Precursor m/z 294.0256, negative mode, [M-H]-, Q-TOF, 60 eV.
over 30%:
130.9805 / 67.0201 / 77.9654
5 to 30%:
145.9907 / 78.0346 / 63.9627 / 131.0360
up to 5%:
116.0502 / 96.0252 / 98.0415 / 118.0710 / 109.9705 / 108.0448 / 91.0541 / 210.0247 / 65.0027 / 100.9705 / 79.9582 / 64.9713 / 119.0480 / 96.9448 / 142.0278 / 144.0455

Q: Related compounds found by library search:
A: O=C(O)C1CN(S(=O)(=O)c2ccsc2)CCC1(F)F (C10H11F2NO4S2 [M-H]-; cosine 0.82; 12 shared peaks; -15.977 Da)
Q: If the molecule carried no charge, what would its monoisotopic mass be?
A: 295.0326
Q: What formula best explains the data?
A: C10H11F2NO5S
Q: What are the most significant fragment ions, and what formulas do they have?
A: 130.9805 C4H3O3S-, 77.9654 NO2S-, 63.9627 O2S-
Q: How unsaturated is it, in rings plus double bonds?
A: 5
Q: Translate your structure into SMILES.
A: O=C(O)C1CN(S(=O)(=O)c2ccoc2)CCC1(F)F
